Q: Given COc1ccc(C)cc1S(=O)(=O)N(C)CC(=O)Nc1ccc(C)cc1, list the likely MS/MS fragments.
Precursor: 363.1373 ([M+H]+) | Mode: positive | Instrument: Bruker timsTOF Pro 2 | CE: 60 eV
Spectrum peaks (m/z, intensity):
65.0395 3
77.0394 21
91.0549 100
93.0705 7
105.0342 3
106.0419 3
109.0655 4
Collision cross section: 186.6
